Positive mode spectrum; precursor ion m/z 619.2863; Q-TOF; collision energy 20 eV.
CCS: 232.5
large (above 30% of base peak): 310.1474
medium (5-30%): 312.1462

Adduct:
[2M+H]+
Elemental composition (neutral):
C16H23NO3S
Peak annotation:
310.1474 C16H24NO3S+
